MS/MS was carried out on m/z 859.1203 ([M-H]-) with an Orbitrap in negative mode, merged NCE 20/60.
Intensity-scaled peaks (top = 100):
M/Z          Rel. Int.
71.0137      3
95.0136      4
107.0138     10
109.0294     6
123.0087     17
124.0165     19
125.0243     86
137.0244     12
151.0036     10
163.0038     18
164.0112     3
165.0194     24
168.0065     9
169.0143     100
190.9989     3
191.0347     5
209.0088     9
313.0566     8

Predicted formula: C37H32O24
Annotate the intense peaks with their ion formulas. 169.0143 C7H5O5-; 165.0194 C8H5O4-; 163.0038 C8H3O4-; 151.0036 C7H3O4-; 137.0244 C7H5O3-; 125.0243 C6H5O3-; 124.0165 C6H4O3-; 123.0087 C6H3O3-
What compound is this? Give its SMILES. COC(=O)Cc1c(C(=O)OC2C(OC(=O)c3cc(O)c(O)c(O)c3)OC(COC(=O)c3cc(O)c(O)c(O)c3)C(O)C2OC(=O)c2cc(O)c(O)c(O)c2)cc(O)c(O)c1O
